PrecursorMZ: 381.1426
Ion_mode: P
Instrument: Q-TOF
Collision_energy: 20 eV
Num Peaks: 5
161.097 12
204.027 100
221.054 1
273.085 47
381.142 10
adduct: [M+H]+
formula: C19H19F3N2O3
groups: amide, methoxy, benzene ring, pyridine, pyrrolidine, trifluoromethyl
smiles: COc1ccc(C2CCCN2C(=O)c2ccc(OCC(F)(F)F)nc2)cc1
